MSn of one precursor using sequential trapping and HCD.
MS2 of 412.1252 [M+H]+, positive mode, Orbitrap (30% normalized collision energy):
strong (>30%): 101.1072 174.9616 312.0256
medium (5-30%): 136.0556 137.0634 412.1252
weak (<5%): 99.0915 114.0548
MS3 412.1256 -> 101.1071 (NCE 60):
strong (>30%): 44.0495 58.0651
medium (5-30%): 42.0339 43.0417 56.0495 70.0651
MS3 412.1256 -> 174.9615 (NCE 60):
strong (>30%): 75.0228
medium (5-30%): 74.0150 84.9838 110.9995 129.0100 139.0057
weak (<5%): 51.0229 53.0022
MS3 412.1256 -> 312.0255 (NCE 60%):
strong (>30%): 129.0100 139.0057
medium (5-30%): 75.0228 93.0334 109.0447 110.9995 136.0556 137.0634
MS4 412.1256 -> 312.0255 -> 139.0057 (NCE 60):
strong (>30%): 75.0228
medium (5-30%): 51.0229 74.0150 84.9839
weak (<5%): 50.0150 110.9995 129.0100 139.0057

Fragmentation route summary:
C19H24ClFN3O2S+ -(C14H11ClFNO2S)-> C5H13N2+
C19H24ClFN3O2S+ -(C13H20FN3)-> C6H4ClO2S+
C19H24ClFN3O2S+ -(C5H12N2)-> C14H12ClFNO2S+
Molecular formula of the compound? C19H23ClFN3O2S
Assigned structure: c1cc(S(=O)(=O)NCC(c2ccc(F)cc2)N2CCN(C)CC2)ccc1Cl
